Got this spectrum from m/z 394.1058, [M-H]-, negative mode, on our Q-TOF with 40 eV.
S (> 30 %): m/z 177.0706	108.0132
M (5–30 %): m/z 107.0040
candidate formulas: C15H20F3N3O4S (+1.0 ppm), C10H24ClFN5O6P (-1.5 ppm), C10H15F6N7O3 (-2.5 ppm), C12H19ClFN7O5 (+2.7 ppm), C18H14FN7O3 (-2.9 ppm); 159 CHNOPSFCl formulas within 10 ppm
formula: C15H20F3N3O4S
precursor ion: C15H19F3N3O4S-
smiles: CCNS(=O)(=O)C1CCN(C(=O)NCc2ccc(OC(F)F)c(F)c2)C1
name: N-{[4-(difluoromethoxy)-3-fluorophenyl]methyl}-3-(ethylsulfamoyl)pyrrolidine-1-carboxamide
